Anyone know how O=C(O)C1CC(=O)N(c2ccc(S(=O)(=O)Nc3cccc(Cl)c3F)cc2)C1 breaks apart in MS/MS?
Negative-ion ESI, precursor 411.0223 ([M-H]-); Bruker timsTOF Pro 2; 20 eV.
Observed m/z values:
99.009 ... 7; 223.031 ... 3; 311.007 ... 52; 367.033 ... 49; 381.012 ... 6; 411.022 ... 100
CCS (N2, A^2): 193.9
